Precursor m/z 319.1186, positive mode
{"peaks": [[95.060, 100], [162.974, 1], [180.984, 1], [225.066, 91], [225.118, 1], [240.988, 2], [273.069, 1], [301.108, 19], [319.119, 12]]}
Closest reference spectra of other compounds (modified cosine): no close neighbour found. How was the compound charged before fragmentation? [M+H]+. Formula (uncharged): C18H14N4O2. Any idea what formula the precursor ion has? C18H15N4O2+. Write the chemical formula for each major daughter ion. 301.108 C18H13N4O+; 225.066 C13H9N2O2+; 95.060 C5H7N2+. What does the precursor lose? H2O (water) to 301.108. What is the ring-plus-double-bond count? 14. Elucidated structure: O=C(Nc1ccccc1C(=O)Nc1ccccn1)c1cccnc1. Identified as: N-{2-[(2-pyridinylamino)carbonyl]phenyl}nicotinamide. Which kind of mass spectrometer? Orbitrap ID-X. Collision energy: NCE 15.
